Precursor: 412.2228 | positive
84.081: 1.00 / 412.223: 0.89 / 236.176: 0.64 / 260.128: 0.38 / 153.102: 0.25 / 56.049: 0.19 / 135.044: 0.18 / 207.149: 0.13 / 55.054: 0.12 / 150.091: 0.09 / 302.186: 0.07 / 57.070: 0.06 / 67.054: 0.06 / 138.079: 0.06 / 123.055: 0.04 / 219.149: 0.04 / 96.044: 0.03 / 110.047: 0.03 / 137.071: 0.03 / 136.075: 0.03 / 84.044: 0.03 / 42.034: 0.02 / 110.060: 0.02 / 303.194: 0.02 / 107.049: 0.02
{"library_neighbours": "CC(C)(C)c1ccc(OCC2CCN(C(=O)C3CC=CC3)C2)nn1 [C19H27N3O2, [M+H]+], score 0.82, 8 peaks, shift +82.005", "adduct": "[M+H]+", "formula": "C23H29N3O4", "fragments": "260.128 C15H18NO3+; 236.176 C13H22N3O+; 207.149 C12H19N2O+; 153.102 C8H13N2O+; 135.044 C8H7O2+; 84.081 C5H10N+; 56.049 C3H6N+; 55.054 C4H7+", "groups": "amide, benzene ring, pyrrolidine", "smiles": "CC(C)(C)c1ccc(OCC2CCN(C(=O)CC3COc4ccccc4O3)C2)nn1", "instrument": "Orbitrap ID-X, MSn scans merged into one pseudo-MS2", "collision_energy": "NCE 20/30/40/60 merged"}
